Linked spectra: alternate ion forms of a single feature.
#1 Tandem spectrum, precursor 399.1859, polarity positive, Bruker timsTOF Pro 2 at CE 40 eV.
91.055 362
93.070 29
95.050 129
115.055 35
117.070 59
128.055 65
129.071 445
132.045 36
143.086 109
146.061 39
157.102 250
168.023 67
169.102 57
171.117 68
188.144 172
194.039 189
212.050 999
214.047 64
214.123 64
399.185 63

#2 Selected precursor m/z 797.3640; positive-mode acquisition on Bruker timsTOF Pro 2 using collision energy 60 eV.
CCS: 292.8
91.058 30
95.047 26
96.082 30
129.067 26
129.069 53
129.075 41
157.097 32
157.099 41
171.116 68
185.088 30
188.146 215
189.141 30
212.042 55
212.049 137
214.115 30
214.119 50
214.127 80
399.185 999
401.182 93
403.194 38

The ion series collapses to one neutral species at 398.1786 from 399.1859 as [M+H]+; 398.1784 from 797.3640 as [2M+H]+.
Formula	C21H26N4O2S
Fragments	from the [M+H]+ precursor, 194.039 C8H8N3OS+, 188.144 C13H18N+, 157.102 C12H13+, 129.071 C10H9+, 91.055 C7H7+
Name	N-[5-(oxan-4-yl)-1,3,4-thiadiazol-2-yl]-8-phenyl-6-azaspiro[3.4]octane-6-carboxamide
Smiles	O=C(Nc1nnc(C2CCOCC2)s1)N1CC(c2ccccc2)C2(CCC2)C1
